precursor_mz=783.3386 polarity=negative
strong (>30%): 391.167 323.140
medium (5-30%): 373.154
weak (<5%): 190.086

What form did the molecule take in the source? [2M-H]-. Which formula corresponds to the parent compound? C23H24N2O4. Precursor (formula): C46H47N4O8-. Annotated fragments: 391.167 C23H23N2O4-, 373.154 C23H21N2O3-, 323.140 C19H19N2O3-, 190.086 C11H12NO2-. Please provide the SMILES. Cc1ccc(C(=O)Nc2cc(C(C)(C)C)ccc2O)cc1NC(=O)c1ccco1. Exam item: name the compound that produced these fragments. N-{5-[(5-tert-butyl-2-hydroxyphenyl)carbamoyl]-2-methylphenyl}furan-2-carboxamide. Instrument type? Bruker timsTOF Pro 2. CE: 60 eV. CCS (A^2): 281.9.
